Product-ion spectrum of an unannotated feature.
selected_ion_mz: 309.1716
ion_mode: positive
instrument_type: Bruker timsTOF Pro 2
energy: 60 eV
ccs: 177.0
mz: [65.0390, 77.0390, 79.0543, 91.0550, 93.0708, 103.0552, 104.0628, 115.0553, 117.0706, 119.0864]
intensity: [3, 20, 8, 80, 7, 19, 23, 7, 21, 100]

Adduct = [M+H]+
Neutral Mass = 308.1637
Precursor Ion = C18H21N4O+
Fragments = 119.0864 C9H11+, 117.0706 C9H9+, 115.0553 C9H7+, 104.0628 C8H8+, 103.0552 C8H7+, 91.0550 C7H7+, 79.0543 C6H7+, 77.0390 C6H5+
Diagnostic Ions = 91.0550 = benzyl/tropylium, 77.0390 = phenyl
Formula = C18H20N4O
Rdbe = 11
Groups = alcohol, aniline nitrogen, benzene ring
Smiles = Cc1ccc(CNc2ccc(-n3cc(CO)nn3)cc2)c(C)c1
